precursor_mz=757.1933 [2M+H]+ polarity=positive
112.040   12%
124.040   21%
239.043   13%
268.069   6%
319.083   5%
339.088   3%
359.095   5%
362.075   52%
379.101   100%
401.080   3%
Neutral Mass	378.0940
Formula	C17H13F3N4O3
Smiles	NC(=O)c1ccc(CNC(=O)c2cccc(-n3ccc(C(F)(F)F)n3)c2)o1
Instrument	Bruker timsTOF Pro 2
Collision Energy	stepped 20/40/60 eV
Ccs	239.6
